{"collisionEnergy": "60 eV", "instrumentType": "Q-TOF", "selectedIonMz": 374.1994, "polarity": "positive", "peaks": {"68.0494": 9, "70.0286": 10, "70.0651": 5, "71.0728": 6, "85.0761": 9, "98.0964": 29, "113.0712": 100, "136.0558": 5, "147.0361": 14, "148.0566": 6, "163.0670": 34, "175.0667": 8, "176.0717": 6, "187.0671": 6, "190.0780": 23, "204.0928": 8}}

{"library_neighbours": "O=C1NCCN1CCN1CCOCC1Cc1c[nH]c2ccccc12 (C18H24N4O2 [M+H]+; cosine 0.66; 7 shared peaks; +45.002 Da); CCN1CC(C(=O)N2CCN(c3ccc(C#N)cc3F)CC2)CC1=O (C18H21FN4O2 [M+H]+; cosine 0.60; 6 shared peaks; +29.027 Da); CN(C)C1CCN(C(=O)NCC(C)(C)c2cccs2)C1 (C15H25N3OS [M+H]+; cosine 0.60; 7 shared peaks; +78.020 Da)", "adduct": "[M+H]+", "candidate_formulas": "C10H26F2N9O2P (+1.6 ppm), C19H24FN5O2 (+1.9 ppm), C22H23N5O (+5.0 ppm), C14H24F5N5O (+5.4 ppm), C12H29FN5O5P (+8.3 ppm); 53 CHNOPSFCl formulas within 10 ppm", "formula": "C19H24FN5O2", "fragments": "190.0780 C10H9FN3+, 163.0670 C9H8FN2+, 147.0361 C8H4FN2+, 113.0712 C5H9N2O+, 98.0964 C6H12N+", "smiles": "CN(C)C1CCN(C(=O)C(=O)N2CCN(c3ccc(F)cc3C#N)CC2)C1", "name": "2-(4-{2-[(3R)-3-(dimethylamino)pyrrolidin-1-yl]-2-oxoacetyl}piperazin-1-yl)-5-fluorobenzonitrile"}
